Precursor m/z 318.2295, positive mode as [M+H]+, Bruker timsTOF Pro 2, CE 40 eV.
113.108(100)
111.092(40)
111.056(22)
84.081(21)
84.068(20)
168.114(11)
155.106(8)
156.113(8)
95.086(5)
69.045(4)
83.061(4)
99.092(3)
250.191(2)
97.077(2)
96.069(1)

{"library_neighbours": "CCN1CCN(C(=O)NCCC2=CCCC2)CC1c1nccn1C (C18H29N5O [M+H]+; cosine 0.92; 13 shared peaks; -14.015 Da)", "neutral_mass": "317.2216", "formula": "C17H27N5O", "groups": "tertiary amine, urea, piperazine, imidazole", "smiles": "CCN1CCN(C(=O)NCCC2=CCCC2)CC1c1ncc[nH]1"}
